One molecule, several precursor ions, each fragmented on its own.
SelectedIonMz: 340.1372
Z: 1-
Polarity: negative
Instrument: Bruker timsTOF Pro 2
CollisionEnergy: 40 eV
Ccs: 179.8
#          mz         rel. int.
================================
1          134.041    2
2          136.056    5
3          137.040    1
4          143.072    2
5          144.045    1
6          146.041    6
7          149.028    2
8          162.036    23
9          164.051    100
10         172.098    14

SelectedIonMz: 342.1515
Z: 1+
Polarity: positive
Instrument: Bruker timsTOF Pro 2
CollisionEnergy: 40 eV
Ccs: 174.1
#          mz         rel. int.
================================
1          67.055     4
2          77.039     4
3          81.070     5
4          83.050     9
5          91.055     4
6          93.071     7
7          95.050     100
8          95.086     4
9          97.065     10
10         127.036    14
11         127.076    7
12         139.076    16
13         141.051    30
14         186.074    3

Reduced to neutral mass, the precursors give 341.1445 from 340.1372 as [M-H]-, 341.1442 from 342.1515 as [M+H]+.
FORMULA	C17H21F2NO4
FRAGMENTS	from the [M+H]+ precursor, 141.051 C8H7F2+; 139.076 C8H11O2+; 127.036 C7H5F2+; 97.065 C6H9O+; 95.050 C6H7O+
NAME	3-[3-(2,4-difluorophenyl)propanamido]-2-(oxan-4-yl)propanoic acid
SMILES	O=C(CCc1ccc(F)cc1F)NCC(C(=O)O)C1CCOCC1
